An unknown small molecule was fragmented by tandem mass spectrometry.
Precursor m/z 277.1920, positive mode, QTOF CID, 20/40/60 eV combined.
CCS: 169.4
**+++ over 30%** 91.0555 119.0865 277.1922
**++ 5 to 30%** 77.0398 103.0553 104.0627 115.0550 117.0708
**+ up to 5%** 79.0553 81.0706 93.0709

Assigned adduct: [M+H]+. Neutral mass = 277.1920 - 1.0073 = 276.1847 Da.
The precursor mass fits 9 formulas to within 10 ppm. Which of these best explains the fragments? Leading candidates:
C13H25FN2O3 -0.7 ppm, 5%
C9H24N8S +0.9 ppm, 5%
C16H24N2O2 +3.4 ppm, 100%
C9H21FN8O +9.0 ppm, 12%
C11H22F2N6 -9.7 ppm, 9%
The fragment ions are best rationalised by C16H24N2O2 (delta +3.4 ppm, RDBE 6).
What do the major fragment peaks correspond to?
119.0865 C9H11+, loss of C7H14N2O2
117.0708 C9H9+, loss of C7H16N2O2
115.0550 C9H7+, loss of C7H18N2O2
104.0627 C8H8+, loss of C8H17N2O2
103.0553 C8H7+, loss of C8H18N2O2
91.0555 C7H7+, loss of C9H18N2O2; benzyl/tropylium
77.0398 C6H5+, loss of C10H20N2O2; phenyl
Substructures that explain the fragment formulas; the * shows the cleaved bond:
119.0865 *Cc1ccccc1CC
117.0708 *Cc1ccccc1CC
104.0627 *c1ccccc1CC
103.0553 *c1ccccc1CC
Everything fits 3-[(2-ethylphenyl)methyl]-1-(4-hydroxycyclohexyl)urea, C16H24N2O2, SMILES C(=O)(NCc1ccccc1CC)NC1CCC(O)CC1.
